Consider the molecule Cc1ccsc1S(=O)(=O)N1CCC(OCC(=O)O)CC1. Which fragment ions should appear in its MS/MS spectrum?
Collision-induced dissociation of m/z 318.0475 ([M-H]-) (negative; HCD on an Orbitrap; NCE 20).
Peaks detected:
{"mass": [75.008,129.055,175.984,260.041,318.047],
 "y": [13.3,6.3,20.3,6.6,100.0]}
